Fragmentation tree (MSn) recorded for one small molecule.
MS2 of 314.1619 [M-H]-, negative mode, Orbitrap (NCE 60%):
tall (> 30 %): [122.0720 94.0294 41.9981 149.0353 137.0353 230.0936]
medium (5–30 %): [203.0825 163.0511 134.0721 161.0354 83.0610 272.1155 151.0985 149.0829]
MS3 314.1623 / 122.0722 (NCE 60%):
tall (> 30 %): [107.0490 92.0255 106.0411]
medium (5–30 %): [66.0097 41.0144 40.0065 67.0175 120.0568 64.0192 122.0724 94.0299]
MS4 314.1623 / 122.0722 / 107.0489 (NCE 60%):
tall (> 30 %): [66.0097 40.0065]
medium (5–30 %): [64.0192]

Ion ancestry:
C16H20N5O2-, minus C10H12N2O2 gives C6H8N3-, minus CH3 gives C5H5N3-
{"formula": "C16H21N5O2", "name": "5-{4-[4-(propan-2-yl)-4H-1,2,4-triazol-3-yl]piperidine-1-carbonyl}pyridin-3-ol", "smiles": "CC(C)n1cnnc1C1CCN(C(=O)c2cncc(O)c2)CC1"}
